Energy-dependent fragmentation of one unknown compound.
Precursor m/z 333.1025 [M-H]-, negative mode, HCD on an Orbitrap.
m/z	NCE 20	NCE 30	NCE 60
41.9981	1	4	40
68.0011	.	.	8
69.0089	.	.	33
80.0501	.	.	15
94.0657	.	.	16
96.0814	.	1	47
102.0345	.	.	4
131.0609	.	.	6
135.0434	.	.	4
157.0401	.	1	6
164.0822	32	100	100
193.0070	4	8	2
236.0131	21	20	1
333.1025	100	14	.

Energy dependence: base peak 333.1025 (C15H17N4O3S-) at low CE -> 164.0822 (C8H10N3O-) at high CE.
Question: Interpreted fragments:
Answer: 236.0131 C9H6N3O3S-; 164.0822 C8H10N3O-; 96.0814 C6H10N-; 94.0657 C6H8N-; 80.0501 C5H6N-; 69.0089 C2HN2O-
Question: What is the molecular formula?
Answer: C15H18N4O3S
Question: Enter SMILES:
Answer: CCC(C#N)(CC)c1nc(Cc2cccc(S(N)(=O)=O)c2)no1
